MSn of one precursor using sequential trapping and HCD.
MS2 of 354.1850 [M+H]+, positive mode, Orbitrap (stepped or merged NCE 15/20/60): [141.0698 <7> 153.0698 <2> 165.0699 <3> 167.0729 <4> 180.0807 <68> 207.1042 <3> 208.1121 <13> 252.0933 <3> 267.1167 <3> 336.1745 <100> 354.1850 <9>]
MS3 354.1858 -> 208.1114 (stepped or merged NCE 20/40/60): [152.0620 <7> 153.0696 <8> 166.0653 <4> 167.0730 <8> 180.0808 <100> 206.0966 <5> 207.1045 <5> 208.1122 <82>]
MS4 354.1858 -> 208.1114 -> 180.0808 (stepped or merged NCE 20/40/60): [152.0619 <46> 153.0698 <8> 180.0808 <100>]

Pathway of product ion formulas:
C25H24NO+ -(C10H10O)-> C15H14N+ -(C2H4)-> C13H10N+
formula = C25H23NO
smiles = OC(c1ccc2ccccc2c1)(c1ccc2ccccc2c1)C1CCCN1
name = (R)-DI-2-NAPHTHYLPROLINOL
